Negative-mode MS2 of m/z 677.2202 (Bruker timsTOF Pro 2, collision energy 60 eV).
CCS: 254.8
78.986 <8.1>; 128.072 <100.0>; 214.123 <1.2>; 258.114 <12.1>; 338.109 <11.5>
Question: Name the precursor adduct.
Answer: [2M-H]-
Question: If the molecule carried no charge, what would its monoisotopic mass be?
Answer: 339.1140
Question: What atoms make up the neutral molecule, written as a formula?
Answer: C16H21NO5S
Question: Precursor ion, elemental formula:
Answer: C32H41N2O10S2-
Question: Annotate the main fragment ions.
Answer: 258.114 C15H16NO3-; 128.072 C6H10NO2-; 78.986 CH3O2S-
Question: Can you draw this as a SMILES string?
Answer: CS(=O)(=O)C(Cc1ccccc1)C(=O)N1CCC(C(=O)O)CC1
